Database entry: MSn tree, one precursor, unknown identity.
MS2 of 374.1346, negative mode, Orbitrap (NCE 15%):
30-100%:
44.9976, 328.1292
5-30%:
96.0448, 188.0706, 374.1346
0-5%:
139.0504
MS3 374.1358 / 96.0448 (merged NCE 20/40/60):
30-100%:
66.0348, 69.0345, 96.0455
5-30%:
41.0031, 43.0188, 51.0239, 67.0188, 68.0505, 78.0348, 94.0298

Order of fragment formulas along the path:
C18H20N3O6-, minus C13H14N2O5 gives C5H6NO-
- What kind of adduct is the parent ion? [M+HCOO]-
- Which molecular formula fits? C17H19N3O4
- SMILES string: COc1cccc(N2CC(NC(=O)NCc3ccco3)CC2=O)c1
